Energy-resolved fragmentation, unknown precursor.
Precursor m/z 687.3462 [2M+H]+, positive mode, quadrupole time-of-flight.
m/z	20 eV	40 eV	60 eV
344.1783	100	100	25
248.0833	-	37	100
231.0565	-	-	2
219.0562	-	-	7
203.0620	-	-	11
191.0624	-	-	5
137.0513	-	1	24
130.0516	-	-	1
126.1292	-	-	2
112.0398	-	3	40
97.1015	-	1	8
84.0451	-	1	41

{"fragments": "248.0833 C12H11FN3O2+; 203.0620 C11H8FN2O+; 137.0513 C7H6FN2+; 84.0451 C4H6NO+", "formula": "C19H22FN3O2", "smiles": "O=C1CC(c2nc(-c3ccc(F)cc3)no2)CN1C1CCCCCC1"}
